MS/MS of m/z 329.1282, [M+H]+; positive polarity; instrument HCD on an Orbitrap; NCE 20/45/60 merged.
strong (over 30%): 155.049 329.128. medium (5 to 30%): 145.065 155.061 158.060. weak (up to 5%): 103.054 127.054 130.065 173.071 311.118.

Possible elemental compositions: C21H16N2O2 (-0.8 ppm), C15H22Cl2N4 (-3.7 ppm), C8H21ClN8O2S (+3.8 ppm); 31 CHNOPSFCl formulas within 5 ppm
Elemental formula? C21H16N2O2
Assign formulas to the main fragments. 158.060 C10H8NO+, 155.061 C10H7N2+, 155.049 C11H7O+, 130.065 C9H8N+
Tentative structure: O=C(NCc1cncc(-c2ccco2)c1)c1cccc2ccccc12
